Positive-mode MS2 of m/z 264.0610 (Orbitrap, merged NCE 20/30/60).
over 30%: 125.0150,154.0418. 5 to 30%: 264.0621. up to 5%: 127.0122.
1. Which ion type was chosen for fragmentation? [M+H]+
2. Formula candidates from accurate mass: C14H14ClNS (+0.7 ppm), C11H9N3O5 (-1.9 ppm), C7H5F4N7 (-2.0 ppm), C17H7F2N (-3.5 ppm), C11H12ClF2NO2 (+4.8 ppm); 12 CHNOPSFCl formulas within 5 ppm
3. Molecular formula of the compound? C14H14ClNS
4. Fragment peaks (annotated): 154.0418 C8H9ClN+, 125.0150 C7H6Cl+
5. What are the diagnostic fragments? 125.0150 = chlorobenzyl
6. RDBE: 8
7. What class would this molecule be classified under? Thienopyridines
8. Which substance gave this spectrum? ticlopidine
9. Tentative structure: Clc1ccccc1CN1CCc2sccc2C1
